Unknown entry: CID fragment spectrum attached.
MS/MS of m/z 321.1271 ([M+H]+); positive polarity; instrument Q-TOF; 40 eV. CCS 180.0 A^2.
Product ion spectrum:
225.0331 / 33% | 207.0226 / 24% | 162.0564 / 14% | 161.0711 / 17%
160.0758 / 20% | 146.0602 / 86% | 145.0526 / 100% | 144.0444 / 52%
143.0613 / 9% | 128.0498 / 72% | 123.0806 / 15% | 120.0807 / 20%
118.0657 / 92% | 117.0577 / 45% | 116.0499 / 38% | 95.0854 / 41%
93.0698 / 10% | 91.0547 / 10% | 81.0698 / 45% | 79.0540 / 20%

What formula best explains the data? C16H20N2O3S. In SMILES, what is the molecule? NS(=O)(=O)c1ccc2c(c1)N(C(=O)CC1=CCCCC1)CC2.
